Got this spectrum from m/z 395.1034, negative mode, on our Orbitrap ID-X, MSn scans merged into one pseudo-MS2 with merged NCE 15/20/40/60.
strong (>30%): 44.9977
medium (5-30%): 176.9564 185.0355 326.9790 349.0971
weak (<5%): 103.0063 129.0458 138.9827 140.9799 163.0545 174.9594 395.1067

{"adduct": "[M+HCOO]-", "formula": "C15H18N4O4S", "smiles": "c1cccc2c1ncc(=O)n2CC(=O)N1CCN(S(C)(=O)=O)CC1"}
